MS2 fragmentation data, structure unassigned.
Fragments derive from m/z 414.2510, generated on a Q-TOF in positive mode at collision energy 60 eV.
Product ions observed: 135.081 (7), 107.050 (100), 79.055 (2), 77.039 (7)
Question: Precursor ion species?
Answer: [M+H]+
Question: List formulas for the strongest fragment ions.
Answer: 135.081 C9H11O+; 107.050 C7H7O+; 77.039 C6H5+
Question: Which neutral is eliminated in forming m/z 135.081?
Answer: C13H21N5O2
Question: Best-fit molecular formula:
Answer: C22H31N5O3
Question: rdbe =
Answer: 10
Question: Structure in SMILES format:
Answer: CCOc1ccc(CN2CCN(C(=O)Cn3nc4n(c3=O)CCCCC4)CC2)cc1
